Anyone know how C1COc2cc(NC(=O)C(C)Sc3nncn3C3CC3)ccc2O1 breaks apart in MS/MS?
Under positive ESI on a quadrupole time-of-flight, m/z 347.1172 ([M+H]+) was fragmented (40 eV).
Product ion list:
peak_mz = np.array([206.082, 204.067, 196.055, 188.071, 178.087, 170.056, 168.060, 163.076, 162.057, 161.060, 151.064, 150.056, 142.044, 134.061, 122.061, 102.013])
rel_int = np.array([170, 45, 513, 57, 846, 60, 1000, 116, 113, 168, 98, 137, 73, 47, 119, 150])
label = ["C11H12NO3+", "C11H10NO3+", "C8H10N3OS+", "C11H10NO2+", "C10H12NO2+", "", "C7H10N3S+", "", "", "C10H9O2+", "", "C8H8NO2+", "C5H8N3S+", "C8H8NO+", "C7H8NO+", "C2H4N3S+"]
